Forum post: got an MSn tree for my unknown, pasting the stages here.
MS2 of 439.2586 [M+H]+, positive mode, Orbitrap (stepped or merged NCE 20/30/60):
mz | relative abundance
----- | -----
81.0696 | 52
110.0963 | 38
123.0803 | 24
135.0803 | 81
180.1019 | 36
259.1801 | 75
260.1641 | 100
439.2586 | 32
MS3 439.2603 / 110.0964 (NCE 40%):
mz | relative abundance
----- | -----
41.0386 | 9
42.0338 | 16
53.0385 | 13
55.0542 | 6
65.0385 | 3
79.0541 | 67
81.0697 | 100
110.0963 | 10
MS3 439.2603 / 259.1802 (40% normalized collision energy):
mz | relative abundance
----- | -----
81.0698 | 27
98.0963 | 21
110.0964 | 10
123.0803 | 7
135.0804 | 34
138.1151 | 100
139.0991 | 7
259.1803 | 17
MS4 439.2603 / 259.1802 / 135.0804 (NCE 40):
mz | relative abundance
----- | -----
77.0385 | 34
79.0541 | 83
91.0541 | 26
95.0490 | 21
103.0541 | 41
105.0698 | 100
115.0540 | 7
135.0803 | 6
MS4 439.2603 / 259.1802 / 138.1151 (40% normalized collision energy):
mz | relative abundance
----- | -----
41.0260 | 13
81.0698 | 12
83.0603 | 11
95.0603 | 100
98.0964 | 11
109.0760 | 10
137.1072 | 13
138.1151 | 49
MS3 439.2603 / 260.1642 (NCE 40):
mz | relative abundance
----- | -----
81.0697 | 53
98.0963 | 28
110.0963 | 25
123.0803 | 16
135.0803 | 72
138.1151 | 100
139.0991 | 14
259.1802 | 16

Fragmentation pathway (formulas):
C26H35N2O4+, minus C19H23NO4 gives C7H12N+
C26H35N2O4+, minus C10H12O3 gives C16H23N2O+, minus C7H12N2 gives C9H11O+
C26H35N2O4+, minus C10H12O3 gives C16H23N2O+, minus C8H9O gives C8H14N2+
C26H35N2O4+, minus C10H13NO2 gives C16H22NO2+
{"formula": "C26H34N2O4", "smiles": "c1cc(C)cc(OCC(=O)NC2CCCCC2NC(=O)COc2cc(C)ccc2C)c1C"}
